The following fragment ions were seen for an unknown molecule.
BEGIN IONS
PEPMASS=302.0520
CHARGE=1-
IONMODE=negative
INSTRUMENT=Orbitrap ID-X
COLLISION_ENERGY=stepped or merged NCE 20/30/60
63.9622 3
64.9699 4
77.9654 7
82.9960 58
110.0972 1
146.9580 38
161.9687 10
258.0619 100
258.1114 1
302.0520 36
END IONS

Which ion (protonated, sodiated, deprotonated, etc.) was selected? [M-H]-
Give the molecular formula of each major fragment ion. 258.0619 C11H16NO2S2-, 161.9687 C4H4NO2S2-, 146.9580 C4H3O2S2-, 82.9960 C4H3S-, 77.9654 NO2S-
State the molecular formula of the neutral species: C12H17NO4S2
Which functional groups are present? carboxylic acid, sulfonamide, pyrrolidine, thiophene
Name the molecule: 3-(propan-2-yl)-1-(thiophene-2-sulfonyl)pyrrolidine-3-carboxylic acid
Write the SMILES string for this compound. CC(C)C1(C(=O)O)CCN(S(=O)(=O)c2cccs2)C1
